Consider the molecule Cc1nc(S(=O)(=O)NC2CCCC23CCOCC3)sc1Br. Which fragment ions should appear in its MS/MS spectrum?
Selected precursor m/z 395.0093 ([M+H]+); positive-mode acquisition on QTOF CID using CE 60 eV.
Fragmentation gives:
>30%: [93.071 [C7H9+], 95.086 [C7H11+]]
5-30%: [65.039 [C5H5+], 67.054 [C5H7+], 77.036, 77.038 [C6H5+], 79.055 [C6H7+], 91.053 [C7H7+], 91.056, 95.989 [C4H2NS+], 109.101 [C8H13+], 110.889, 111.985, 116.933, 151.917]
<5%: [78.042, 105.069 [C8H9+]]
Collision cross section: 172.6
